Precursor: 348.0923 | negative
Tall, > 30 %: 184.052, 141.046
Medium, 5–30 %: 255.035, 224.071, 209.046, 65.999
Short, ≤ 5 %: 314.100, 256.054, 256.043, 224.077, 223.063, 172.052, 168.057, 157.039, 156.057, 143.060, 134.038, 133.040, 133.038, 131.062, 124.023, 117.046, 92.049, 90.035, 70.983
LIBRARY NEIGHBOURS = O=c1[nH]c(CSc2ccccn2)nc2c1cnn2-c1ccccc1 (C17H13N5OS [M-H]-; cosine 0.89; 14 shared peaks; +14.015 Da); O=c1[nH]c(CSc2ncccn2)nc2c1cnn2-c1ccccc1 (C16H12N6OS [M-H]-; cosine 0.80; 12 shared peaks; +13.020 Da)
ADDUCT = [M-H]-
CANDIDATE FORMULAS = C18H15N5OS (-0.4 ppm), C11H25Cl2N3O3S (+0.6 ppm), C15H13F2N5O3 (+2.7 ppm), C9H15F4N5O5 (-3.9 ppm), C13H23Cl2F2NO3 (-7.8 ppm); 81 CHNOPSFCl formulas within 10 ppm
FORMULA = C18H15N5OS
FRAGMENTS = 255.035 C12H7N4OS-, 224.071 C12H8N4O-, 209.046 C11H5N4O-, 124.023 C6H6NS-
SMILES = c1(CSc2ccc(C)cn2)nc2c(cnn2-c2ccccc2)c(=O)[nH]1
INSTRUMENT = Bruker timsTOF Pro 2
COLLISION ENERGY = 60 eV
CCS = 185.2
